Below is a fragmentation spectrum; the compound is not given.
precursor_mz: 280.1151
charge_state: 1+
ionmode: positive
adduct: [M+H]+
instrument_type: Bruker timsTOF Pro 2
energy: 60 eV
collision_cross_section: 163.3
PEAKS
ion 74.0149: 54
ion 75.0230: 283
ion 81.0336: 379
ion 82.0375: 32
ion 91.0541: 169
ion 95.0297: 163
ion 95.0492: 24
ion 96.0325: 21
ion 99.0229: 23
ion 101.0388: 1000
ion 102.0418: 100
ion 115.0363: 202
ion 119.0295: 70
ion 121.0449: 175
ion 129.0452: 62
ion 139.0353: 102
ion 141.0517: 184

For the [M+H]+ case the neutral comes to 280.1151 - 1.0073 = 279.1078 Da.
Against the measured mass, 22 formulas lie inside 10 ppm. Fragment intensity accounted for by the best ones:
C10H13N7O3 -0.6 ppm, 86%
C15H15F2NO2 +2.6 ppm, 93%
C15H18FNOS -5.3 ppm, 77%
C18H14FNO +6.7 ppm, 77%
Taking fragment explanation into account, C15H15F2NO2 ranks highest (+2.6 ppm; RDBE 8).
The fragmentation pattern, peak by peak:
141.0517 C8H7F2+, loss of C7H9NO2
115.0363 C6H5F2+, loss of C9H11NO2
101.0388 C8H5+, loss of C7H11F2NO2
81.0336 C5H5O+, loss of C10H11F2NO
75.0230 C6H3+, loss of C9H13F2NO2
Explained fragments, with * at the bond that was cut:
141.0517 *C(C)c1ccc(F)c(F)c1
115.0363 *c1ccc(F)c(F)c1
81.0336 *Cc1ccco1
Top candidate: N-[1-(3,4-difluorophenyl)ethyl]-3-(furan-2-yl)propanamide, C15H15F2NO2, SMILES CC(NC(=O)CCc1ccco1)c1ccc(F)c(F)c1
